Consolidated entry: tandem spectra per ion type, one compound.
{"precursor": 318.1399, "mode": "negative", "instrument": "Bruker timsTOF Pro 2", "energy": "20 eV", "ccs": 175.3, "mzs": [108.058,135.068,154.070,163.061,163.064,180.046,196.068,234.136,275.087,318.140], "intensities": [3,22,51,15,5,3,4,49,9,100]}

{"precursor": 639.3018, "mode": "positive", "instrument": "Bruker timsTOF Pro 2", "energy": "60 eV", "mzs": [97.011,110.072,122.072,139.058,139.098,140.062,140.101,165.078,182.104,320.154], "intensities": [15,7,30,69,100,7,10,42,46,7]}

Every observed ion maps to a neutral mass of 319.1472 from 318.1399 as [M-H]-, 319.1473 from 639.3018 as [2M+H]+.
Provide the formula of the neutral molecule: C15H21N5OS. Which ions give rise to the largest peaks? from the [2M+H]+ precursor, 182.104 C7H12N5O+, 165.078 C7H9N4O+, 139.098 C6H11N4+, 139.058 C8H11S+, 122.072 C6H8N3+. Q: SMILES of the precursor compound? CC(C)C(NC(=O)NCc1nnc2n1CCC2)c1cccs1.
